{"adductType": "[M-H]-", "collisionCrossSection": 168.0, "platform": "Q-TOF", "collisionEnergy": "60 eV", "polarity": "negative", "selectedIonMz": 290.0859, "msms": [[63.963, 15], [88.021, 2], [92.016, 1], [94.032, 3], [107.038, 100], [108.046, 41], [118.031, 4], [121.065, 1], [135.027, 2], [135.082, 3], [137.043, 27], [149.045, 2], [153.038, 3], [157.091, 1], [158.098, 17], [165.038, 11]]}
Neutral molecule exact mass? 291.0929. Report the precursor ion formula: C15H16NO3S-. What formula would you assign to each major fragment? 137.043 C8H9S-, 108.046 C6H6NO-, 107.038 C6H5NO-. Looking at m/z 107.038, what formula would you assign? C6H5NO-. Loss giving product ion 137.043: C7H7NO3. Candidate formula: C15H17NO3S. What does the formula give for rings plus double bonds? 8. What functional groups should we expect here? phenol; aniline nitrogen; sulfonamide; benzene ring. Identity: N-(3-hydroxyphenyl)-2,4,5-trimethylbenzene-1-sulfonamide. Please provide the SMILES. c1cc(O)cc(NS(=O)(=O)c2cc(C)c(C)cc2C)c1.
